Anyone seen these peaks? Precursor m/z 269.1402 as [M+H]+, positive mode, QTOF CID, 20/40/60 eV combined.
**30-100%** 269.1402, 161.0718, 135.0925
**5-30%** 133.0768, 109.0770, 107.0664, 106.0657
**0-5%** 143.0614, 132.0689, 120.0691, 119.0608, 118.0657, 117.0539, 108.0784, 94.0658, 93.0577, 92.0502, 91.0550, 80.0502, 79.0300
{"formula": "C15H16N4O", "smiles": "Cc1cnc2c(c1)N(C(=O)C(C)c1cnccn1)CC2"}
